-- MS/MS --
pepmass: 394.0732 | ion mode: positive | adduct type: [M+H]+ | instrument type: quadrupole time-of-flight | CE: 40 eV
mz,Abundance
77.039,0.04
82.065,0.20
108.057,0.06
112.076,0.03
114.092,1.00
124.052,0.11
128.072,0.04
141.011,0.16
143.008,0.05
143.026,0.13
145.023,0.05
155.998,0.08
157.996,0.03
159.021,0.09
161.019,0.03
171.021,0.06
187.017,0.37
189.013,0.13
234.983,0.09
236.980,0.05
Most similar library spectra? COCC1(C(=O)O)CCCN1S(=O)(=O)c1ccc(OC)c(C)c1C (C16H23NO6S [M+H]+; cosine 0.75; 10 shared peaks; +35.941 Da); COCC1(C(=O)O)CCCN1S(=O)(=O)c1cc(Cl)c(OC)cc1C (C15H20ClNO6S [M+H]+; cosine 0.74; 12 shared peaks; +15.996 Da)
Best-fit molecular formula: C15H20ClNO7S
Note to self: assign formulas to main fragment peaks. 159.021 C7H8ClO2+; 143.026 C7H8ClO+; 141.011 C7H6ClO+; 114.092 C6H12NO+; 82.065 C5H8N+
Does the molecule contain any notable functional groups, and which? carboxylic acid, methoxy, sulfonamide, benzene ring, pyrrolidine, aryl chloride
SMILES: c1(S(=O)(=O)N2CCCC2(COC)C(=O)O)cc(Cl)c(OC)cc1OC
